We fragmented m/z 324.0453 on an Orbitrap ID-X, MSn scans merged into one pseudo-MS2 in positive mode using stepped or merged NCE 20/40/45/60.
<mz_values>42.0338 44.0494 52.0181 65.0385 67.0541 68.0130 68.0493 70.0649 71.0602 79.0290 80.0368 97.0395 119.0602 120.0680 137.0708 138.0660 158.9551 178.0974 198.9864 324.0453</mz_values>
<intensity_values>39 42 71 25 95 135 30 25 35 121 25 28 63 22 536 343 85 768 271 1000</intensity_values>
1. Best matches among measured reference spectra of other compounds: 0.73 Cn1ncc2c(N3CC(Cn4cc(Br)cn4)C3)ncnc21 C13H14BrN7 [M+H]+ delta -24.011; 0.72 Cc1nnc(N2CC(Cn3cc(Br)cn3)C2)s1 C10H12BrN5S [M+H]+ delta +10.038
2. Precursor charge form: [M+H]+
3. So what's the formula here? C12H14BrN5O
4. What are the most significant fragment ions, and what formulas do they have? 178.0974 C9H12N3O+; 138.0660 C6H8N3O+; 137.0708 C7H9N2O+
5. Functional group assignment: methoxy; pyrazole; pyrimidine; aryl bromide
6. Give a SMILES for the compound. COc1cc(N2CC(Cn3cc(Br)cn3)C2)ncn1
